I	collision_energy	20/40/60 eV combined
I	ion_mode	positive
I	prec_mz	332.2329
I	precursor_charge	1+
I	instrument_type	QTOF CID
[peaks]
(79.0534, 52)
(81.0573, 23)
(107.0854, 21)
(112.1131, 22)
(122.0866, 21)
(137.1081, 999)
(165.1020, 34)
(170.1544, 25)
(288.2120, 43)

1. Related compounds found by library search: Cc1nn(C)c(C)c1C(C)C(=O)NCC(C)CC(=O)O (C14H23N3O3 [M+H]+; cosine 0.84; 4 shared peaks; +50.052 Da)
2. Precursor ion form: [M+H]+
3. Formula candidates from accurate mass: C19H29N3O2 (-1.1 ppm), C14H29F4N3O (+2.9 ppm), C12H26FN9O (+3.6 ppm), C17H28F3N3 (+6.3 ppm); 11 CHNOPSFCl formulas within 10 ppm
4. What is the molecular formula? C19H29N3O2
5. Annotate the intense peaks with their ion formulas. 165.1020 C9H13N2O+, 137.1081 C8H13N2+, 79.0534 C6H7+
6. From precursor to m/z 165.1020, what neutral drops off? C10H17NO
7. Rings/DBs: 7
8. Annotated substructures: amide, tertiary amine, benzene ring, piperidine
9. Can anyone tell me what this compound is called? N,N-diethyl-3-[2-(2-methylpiperidin-1-yl)acetamido]benzamide
10. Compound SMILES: CCN(CC)C(=O)c1cccc(NC(=O)CN2CCCCC2C)c1
